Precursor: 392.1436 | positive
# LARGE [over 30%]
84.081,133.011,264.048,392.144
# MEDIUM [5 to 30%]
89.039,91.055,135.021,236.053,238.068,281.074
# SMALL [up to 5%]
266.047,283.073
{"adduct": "[M+H]+", "formula": "C22H21N3O2S", "rdbe": "14", "smiles": "O=C(NC1CCCCNC1=O)c1sc(-c2ccccc2)nc1-c1ccccc1", "instrument": "Bruker timsTOF Pro 2", "collision_energy": "20/40/60 eV combined", "ccs": "197.7"}
